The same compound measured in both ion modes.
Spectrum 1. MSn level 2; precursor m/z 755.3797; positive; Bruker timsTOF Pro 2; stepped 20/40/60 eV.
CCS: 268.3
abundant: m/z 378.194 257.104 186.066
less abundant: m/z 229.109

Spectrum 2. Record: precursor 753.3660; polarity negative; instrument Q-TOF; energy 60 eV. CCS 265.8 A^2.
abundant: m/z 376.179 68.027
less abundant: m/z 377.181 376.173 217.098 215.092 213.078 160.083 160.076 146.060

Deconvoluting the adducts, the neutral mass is 377.1862 from 755.3797 as [2M+H]+, 377.1866 from 753.3660 as [2M-H]-.
1. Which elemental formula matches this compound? C21H23N5O2
2. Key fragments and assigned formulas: from the [2M-H]- precursor, 376.179 C21H22N5O2-; 217.098 C12H13N2O2-; 215.092 C11H11N4O-; 213.078 C11H9N4O-; 146.060 C9H8NO-
3. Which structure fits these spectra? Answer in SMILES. Cc1cccc(NC(=O)CN(C)C(=O)c2ccc(Cn3cncn3)cc2)c1C
